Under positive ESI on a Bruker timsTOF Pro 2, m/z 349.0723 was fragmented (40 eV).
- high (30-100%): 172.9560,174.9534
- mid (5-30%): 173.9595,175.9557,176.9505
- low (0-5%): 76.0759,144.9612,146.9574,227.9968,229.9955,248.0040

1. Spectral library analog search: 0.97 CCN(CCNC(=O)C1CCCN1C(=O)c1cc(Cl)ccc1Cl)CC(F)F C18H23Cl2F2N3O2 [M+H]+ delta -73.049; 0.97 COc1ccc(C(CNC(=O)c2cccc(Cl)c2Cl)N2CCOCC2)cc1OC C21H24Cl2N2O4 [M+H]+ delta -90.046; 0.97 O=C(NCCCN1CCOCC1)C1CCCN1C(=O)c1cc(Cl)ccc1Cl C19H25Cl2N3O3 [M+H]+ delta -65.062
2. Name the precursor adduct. [M+H]+
3. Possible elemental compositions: C14H18Cl2N2O4 (+1.9 ppm), C12H15F2N4O2PS (+8.3 ppm), C11H17ClF3N2O3P (+9.4 ppm), C9H14F2N2O10 (+9.7 ppm); 122 CHNOPSFCl formulas within 10 ppm
4. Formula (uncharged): C14H18Cl2N2O4
5. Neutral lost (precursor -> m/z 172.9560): C7H16N2O3
6. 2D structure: CC(O)CNC(=O)C(NC(=O)c1cc(Cl)ccc1Cl)C(C)O
7. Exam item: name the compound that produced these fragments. 2-[(2,5-dichlorophenyl)formamido]-3-hydroxy-N-[(2S)-2-hydroxypropyl]butanamide
